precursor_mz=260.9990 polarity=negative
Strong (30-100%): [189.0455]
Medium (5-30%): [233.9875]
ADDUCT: [M-H]-
FORMULA: C13H8Cl2N2
FRAGMENTS: 233.9875 C12H6Cl2N-, 189.0455 C13H5N2-
GROUPS: nitrile, benzene ring, aryl chloride
SMILES: N#CC(=Cc1ccc[nH]1)c1ccc(Cl)c(Cl)c1
NAME: ANI-7
INSTRUMENT: Orbitrap ID-X
COLLISION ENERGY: 60% (normalized)
